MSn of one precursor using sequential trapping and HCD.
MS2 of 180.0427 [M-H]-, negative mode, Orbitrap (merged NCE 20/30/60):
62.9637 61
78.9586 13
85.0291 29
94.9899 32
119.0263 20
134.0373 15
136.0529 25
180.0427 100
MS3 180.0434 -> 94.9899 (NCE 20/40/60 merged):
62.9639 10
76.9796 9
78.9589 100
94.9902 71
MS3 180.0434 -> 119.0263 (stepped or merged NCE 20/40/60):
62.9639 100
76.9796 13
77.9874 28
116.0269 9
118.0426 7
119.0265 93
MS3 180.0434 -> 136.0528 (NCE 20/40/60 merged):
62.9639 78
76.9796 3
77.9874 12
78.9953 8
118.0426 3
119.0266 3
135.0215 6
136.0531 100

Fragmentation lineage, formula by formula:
C5H11NO4P- -(CH3NO2)-> C4H8O2P-
C5H11NO4P- -(CO2)-> C4H11NO2P-
Q: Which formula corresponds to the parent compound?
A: C5H12NO4P
Q: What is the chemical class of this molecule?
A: Carboxylic acids and derivatives / Amino acids, peptides, and analogues
Q: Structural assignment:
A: OP(C)(=O)CCC(N)C(=O)O
Q: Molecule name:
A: Phosphinothricin
